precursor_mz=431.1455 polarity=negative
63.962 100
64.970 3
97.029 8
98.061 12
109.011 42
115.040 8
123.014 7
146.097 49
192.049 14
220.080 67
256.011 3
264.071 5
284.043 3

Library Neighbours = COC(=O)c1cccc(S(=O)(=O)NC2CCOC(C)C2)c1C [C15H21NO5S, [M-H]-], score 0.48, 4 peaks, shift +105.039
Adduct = [M-H]-
Formula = C22H28N2O3S2
Fragments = 220.080 C12H14NOS-; 192.049 C10H10NOS-; 146.097 C10H12N-; 109.011 C6H5S-; 98.061 C5H8NO-; 63.962 O2S-
Smiles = c1(S(=O)(=O)NC(C)c2ccc(CC)cc2)cc2c(s1)CCN(C(=O)C1CCC1)C2
Name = 5-CYCLOBUTANECARBONYL-N-[1-(4-ETHYLPHENYL)ETHYL]-4H,5H,6H,7H-THIENO[3,2-C]PYRIDINE-2-SULFONAMIDE
Instrument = Orbitrap ID-X
Collision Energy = NCE 60
